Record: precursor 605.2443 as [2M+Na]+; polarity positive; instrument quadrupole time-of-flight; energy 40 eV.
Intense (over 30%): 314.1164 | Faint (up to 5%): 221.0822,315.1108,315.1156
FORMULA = C16H18FNO3
FRAGMENTS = 314.1164 C16H18FNNaO3+
